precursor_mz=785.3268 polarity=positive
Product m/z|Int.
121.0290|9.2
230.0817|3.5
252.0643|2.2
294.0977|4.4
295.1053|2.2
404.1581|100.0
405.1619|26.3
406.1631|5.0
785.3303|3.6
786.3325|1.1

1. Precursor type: [2M+Na]+
2. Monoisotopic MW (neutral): 381.1689
3. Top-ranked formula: C21H23N3O4
4. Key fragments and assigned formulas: 404.1581 C21H23N3NaO4+; 230.0817 C13H12NO3+; 121.0290 C7H5O2+
5. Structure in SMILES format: Cc1cc(C2CCCN2C(=O)c2ccc(OCc3c(C)noc3C)cc2)no1
6. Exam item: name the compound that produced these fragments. 3-(1-{4-[(3,5-dimethyl-1,2-oxazol-4-yl)methoxy]benzoyl}pyrrolidin-2-yl)-5-methyl-1,2-oxazole
7. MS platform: Bruker timsTOF Pro 2
8. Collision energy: 20/40/60 eV combined
9. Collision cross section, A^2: 268.5
